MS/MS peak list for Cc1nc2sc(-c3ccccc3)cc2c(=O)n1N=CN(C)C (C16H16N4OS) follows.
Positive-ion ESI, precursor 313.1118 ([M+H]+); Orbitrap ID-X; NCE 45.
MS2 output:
[pk 172.022 0.15, pk 172.087 0.29, pk 200.016 1.00, pk 215.093 0.20, pk 242.051 0.30, pk 243.059 0.13, pk 268.054 0.84, pk 313.111 0.11]
